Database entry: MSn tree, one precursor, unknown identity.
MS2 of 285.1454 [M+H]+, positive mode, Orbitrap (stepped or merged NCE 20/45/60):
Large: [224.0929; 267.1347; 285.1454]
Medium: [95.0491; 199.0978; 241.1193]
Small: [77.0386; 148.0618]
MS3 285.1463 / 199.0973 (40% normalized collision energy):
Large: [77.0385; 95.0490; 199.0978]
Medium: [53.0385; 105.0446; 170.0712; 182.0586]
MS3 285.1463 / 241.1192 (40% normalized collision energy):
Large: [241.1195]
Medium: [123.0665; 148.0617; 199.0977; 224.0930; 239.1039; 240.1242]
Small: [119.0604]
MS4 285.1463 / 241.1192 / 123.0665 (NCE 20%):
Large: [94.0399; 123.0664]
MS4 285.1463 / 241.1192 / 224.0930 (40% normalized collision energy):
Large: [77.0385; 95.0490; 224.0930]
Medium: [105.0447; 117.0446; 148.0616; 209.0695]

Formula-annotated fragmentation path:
C14H17N6O+, minus C2H4O gives C12H13N6+, minus H3N gives C12H10N5+
{"formula": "C14H16N6O", "smiles": "Cn1ncc2c(Nc3ccccc3)nc(NCCO)nc21"}
